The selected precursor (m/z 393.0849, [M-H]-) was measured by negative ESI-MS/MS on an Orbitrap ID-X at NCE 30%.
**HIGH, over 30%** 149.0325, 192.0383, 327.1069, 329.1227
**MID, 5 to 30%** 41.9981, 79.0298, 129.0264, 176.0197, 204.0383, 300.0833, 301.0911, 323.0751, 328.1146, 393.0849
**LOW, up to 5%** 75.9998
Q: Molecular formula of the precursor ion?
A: C14H16F3N4O4S-
Q: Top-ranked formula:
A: C14H17F3N4O4S
Q: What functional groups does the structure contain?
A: amide, pyrazole, trifluoromethyl
Q: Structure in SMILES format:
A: CNC(=O)C1CCS(=O)(=O)C12CN(C(=O)c1n[nH]c(C(F)(F)F)c1C)C2
